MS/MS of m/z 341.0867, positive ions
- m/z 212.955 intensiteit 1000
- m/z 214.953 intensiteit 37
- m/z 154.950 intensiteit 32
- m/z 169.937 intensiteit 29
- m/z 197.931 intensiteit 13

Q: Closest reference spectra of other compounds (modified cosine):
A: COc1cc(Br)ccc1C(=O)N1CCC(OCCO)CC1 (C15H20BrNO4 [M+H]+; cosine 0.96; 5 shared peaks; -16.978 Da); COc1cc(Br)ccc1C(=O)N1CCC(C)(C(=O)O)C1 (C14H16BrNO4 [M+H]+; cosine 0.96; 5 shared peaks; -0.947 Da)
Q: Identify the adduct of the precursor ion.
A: [M+H]+
Q: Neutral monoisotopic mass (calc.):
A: 340.0786
Q: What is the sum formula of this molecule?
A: C15H21BrN2O2
Q: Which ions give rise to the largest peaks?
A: 212.955 C8H6BrO2+; 154.950 C6H4Br+
Q: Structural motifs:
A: amide, methoxy, secondary amine, benzene ring, piperidine, aryl bromide
Q: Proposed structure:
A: Brc1ccc(C(=O)N2CCCC(CNC)C2)c(OC)c1
Q: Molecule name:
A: {[1-(4-bromo-2-methoxybenzoyl)piperidin-3-yl]methyl}(methyl)amine
Q: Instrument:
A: Bruker timsTOF Pro 2
Q: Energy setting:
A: 40 eV
